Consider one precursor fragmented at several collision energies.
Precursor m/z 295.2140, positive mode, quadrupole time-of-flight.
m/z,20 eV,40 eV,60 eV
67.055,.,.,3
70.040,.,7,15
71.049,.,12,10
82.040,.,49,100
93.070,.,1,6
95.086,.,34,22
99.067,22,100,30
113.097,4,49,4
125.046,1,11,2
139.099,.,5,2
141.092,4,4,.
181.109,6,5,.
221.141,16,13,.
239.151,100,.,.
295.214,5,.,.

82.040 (C3H4N3+) becomes the base peak at high energy, while 239.151 (C11H19N4O2+) holds that role at low energy.
Adduct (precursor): [M+H]+. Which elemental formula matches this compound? C15H26N4O2. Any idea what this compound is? N-[(1-tert-butyl-1H-1,2,4-triazol-5-yl)methyl]-2-ethyloxane-3-carboxamide. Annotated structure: CCC1OCCCC1C(=O)NCc1ncnn1C(C)(C)C.
